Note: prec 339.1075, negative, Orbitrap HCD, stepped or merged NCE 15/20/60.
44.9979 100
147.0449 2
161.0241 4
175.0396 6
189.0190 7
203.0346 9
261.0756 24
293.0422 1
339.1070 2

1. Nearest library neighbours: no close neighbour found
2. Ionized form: [M+HCOO]-
3. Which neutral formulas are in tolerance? C13H20F2O3S (-2.8 ppm), C15H18O6 (-3.5 ppm), C19H18OS (+5.0 ppm); 16 CHNOPSFCl formulas within 5 ppm
4. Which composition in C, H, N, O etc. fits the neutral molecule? C15H18O6
5. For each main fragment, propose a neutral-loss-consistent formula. 261.0756 C14H13O5-, 203.0346 C11H7O4-, 189.0190 C10H5O4-
6. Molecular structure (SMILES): COc1cc2oc(=O)ccc2cc1C(O)C(O)C(C)(C)O
7. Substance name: Angelitriol
